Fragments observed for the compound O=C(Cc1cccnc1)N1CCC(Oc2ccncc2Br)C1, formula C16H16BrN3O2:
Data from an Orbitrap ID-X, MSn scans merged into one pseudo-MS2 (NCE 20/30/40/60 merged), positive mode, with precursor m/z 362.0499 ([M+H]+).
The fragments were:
strong (>30%): 65.0385 70.0649 [C4H8N+] 92.0493 [C6H6N+] 93.0572 [C6H7N+] 95.0364 [C5H5NO+] 120.0442 [C7H6NO+] 173.9549 [C5H5BrNO+] 189.1022 [C11H13N2O+] 362.0496 [C16H17BrN3O2+]
medium (5-30%): 67.0415 [C4H5N+] 94.0286 [C5H4NO+] 94.0650 [C6H8N+]
